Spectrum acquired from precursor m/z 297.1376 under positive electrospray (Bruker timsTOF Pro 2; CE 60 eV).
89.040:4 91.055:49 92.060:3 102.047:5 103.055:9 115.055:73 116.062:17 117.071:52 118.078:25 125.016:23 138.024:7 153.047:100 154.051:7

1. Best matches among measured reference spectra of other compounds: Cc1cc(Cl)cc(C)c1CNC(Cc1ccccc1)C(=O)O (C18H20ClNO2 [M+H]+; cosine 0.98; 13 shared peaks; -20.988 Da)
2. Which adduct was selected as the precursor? [M+H]+
3. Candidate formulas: C21H16N2 (-3.5 ppm), C15H21ClN2O2 (+3.9 ppm), C8H18ClFN8O (+9.2 ppm); 28 CHNOPSFCl formulas within 10 ppm
4. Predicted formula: C15H21ClN2O2
5. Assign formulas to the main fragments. 153.047 C9H10Cl+, 125.016 C7H6Cl+, 117.071 C9H9+, 115.055 C9H7+, 91.055 C7H7+
6. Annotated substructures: amide; methoxy; tertiary amine; benzene ring; pyrrolidine; aryl chloride
7. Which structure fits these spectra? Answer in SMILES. COC1CC(C(N)=O)N(Cc2c(C)cc(Cl)cc2C)C1
